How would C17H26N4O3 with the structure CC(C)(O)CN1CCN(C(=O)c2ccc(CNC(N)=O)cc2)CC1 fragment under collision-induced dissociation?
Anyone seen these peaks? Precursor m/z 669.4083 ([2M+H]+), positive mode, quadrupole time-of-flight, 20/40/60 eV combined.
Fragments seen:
No. | MZ | Intensity
1 | 141.139 | 2
2 | 177.067 | 21
3 | 317.199 | 16
4 | 335.209 | 100
Ion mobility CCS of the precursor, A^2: 263.3
